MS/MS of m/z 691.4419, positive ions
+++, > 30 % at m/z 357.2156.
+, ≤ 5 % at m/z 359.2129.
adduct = [2M+Na]+
neutral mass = 334.2256
formula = C19H30N2O3
instrument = Bruker timsTOF Pro 2
collision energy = 60 eV
ccs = 263.8
